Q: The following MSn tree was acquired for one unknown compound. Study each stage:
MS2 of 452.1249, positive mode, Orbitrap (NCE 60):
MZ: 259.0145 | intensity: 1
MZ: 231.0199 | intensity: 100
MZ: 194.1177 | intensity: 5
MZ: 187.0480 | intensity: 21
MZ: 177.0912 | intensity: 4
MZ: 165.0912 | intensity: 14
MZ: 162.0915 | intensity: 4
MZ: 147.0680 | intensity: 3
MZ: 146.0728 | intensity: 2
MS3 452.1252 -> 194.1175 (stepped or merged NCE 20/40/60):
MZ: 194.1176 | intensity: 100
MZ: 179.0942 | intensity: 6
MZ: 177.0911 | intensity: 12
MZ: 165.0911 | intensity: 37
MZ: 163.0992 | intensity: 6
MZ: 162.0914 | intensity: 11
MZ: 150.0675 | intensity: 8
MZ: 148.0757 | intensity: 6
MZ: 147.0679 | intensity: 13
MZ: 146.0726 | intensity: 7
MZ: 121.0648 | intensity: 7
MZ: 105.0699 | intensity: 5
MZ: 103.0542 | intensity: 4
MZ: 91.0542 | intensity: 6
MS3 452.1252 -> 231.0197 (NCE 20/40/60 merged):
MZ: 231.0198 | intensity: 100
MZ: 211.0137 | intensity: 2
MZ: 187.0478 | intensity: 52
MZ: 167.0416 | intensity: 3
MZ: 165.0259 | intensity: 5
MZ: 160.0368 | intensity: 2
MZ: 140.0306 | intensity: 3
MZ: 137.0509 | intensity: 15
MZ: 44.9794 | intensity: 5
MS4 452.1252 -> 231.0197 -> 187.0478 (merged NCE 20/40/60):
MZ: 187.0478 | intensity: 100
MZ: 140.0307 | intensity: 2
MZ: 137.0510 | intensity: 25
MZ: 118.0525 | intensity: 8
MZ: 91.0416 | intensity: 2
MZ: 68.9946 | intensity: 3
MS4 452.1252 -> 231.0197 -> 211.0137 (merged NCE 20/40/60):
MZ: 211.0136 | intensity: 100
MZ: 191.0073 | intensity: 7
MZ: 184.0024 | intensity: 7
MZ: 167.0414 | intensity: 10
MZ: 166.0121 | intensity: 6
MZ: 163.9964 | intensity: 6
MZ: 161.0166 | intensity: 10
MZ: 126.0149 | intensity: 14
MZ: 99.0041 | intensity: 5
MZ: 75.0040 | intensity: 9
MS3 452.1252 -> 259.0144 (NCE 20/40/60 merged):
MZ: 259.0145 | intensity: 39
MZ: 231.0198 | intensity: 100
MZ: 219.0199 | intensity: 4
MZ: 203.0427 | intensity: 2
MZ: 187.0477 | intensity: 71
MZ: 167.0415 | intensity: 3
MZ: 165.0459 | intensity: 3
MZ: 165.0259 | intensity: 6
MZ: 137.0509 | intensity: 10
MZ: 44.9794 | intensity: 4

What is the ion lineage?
C21H21F3N3O3S+ -(C10H5F3N2OS)-> C11H16NO2+
C21H21F3N3O3S+ -(C12H15NO3)-> C9H6F3N2S+ -(CS)-> C8H6F3N2+
C21H21F3N3O3S+ -(C12H15NO3)-> C9H6F3N2S+ -(FH)-> C9H5F2N2S+
C21H21F3N3O3S+ -(C11H15NO2)-> C10H6F3N2OS+
ADDUCT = [M+H]+
FORMULA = C21H20F3N3O3S
SMILES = COc1cc2c(cc1OC)CN(C(=O)CSc1nc(C)cc(C(F)(F)F)c1C#N)CC2
